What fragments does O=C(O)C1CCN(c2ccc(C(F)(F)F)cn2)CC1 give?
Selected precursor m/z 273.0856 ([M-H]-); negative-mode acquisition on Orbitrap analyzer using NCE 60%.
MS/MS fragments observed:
High: 180.0624 [C10H8F2N-] 189.0827 [C11H10FN2-]
Mid: 90.0347 [C6H4N-] 104.9953 110.0409 [C6H5FN-] 114.0157 142.0656 [C10H8N-] 160.0559 161.0323 [C6H4F3N2-] 162.0710 169.0763 [C11H9N2-]
